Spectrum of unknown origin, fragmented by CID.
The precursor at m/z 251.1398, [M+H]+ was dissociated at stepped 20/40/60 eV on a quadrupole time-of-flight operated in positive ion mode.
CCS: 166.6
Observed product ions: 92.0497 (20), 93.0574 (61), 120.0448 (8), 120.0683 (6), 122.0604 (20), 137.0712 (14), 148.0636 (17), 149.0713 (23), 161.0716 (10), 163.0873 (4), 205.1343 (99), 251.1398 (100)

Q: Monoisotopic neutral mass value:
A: 250.1317
Q: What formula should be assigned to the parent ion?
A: C13H19N2O3+
Q: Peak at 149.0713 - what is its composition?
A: C8H9N2O+
Q: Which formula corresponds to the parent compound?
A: C13H18N2O3
Q: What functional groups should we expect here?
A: carboxylic acid; amide; pyridine
Q: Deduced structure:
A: Cc1cncc(C(=O)NC(CC(C)C)C(=O)O)c1
Q: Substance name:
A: (2R)-4-methyl-2-[(5-methylpyridin-3-yl)formamido]pentanoic acid
